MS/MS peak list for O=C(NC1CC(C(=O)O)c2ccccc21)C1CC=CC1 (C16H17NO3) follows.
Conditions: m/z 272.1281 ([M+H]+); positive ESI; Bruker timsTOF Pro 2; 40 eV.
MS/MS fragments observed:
#MZ	relative abundance [%]
105.0705	20
112.0762	15
115.0545	100
117.0704	27
132.0815	13
133.0653	89
